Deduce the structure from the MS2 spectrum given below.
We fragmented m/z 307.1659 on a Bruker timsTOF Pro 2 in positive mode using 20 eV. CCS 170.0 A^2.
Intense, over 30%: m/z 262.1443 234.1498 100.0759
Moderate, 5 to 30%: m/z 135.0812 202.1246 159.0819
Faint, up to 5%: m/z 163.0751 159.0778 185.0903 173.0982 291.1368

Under [M+H]+, neutral M equals 307.1659 - 1.0073 = 306.1586 Da.
24 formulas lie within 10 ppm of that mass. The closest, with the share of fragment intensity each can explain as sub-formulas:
C16H22N2O4 +2.2 ppm, 100%
C10H23N6O3P +5.5 ppm, 100%
C9H19FN8O3 +7.2 ppm, 100%
Coverage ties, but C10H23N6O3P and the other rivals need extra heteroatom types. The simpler C16H22N2O4 is right (+2.2 ppm; RDBE 7).
Product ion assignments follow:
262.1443 C15H20NO3+, loss of formamide (or NH3 + CO) (CH3NO)
234.1498 C14H20NO2+, loss of C2H3NO2
202.1246 C13H16NO+, loss of C3H7NO3
163.0751 C10H11O2+, loss of C6H12N2O2
135.0812 C9H11O+, loss of C7H12N2O3
100.0759 C5H10NO+, loss of C11H13NO3
Suggested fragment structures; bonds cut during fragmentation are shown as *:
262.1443 *C1CC(OC)CN1C(=O)COc1cc(C)ccc1C
234.1498 *C1CC(*)N(C(=O)COc2cc(C)ccc2C)C1
163.0751 *C(=O)COc1cc(C)ccc1C
135.0812 *COc1cc(C)ccc1C
Compound: COC1CC(C(N)=O)N(C(=O)COc2cc(C)ccc2C)C1; Formula: C16H22N2O4
